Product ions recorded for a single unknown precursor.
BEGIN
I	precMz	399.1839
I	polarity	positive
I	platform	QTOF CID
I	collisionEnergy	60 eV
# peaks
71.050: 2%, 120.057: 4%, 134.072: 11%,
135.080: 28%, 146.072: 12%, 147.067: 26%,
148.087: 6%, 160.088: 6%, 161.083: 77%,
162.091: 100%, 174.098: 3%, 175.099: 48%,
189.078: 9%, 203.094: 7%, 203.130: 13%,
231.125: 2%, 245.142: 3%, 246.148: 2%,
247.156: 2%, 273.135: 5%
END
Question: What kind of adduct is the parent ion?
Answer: [M+H]+
Question: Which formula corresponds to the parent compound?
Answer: C21H23FN4O3
Question: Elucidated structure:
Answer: Cc1c(C)n(CC2CCCO2)c2ncnc(NC(=O)COc3ccccc3F)c12
